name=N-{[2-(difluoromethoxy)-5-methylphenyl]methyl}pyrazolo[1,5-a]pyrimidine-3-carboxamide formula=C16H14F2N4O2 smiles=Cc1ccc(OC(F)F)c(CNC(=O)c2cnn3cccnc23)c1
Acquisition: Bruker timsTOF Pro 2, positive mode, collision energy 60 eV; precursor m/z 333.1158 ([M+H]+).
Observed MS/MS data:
abundant (>30%): 118.040 / 146.035 | less abundant (5-30%): 77.039 / 91.030 / 103.055 / 123.061 | low abundance (<5%): 66.034 / 79.030 / 97.045 / 121.065
CCS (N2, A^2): 253.3
